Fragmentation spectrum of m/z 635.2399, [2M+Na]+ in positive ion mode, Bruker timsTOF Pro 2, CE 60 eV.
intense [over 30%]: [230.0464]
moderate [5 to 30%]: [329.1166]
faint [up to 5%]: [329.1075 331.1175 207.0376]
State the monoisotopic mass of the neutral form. 306.1249
What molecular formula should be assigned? C12H22N2O5S
Structure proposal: CC(C)N(CC(=O)O)C(=O)C1CCN(S(C)(=O)=O)CC1
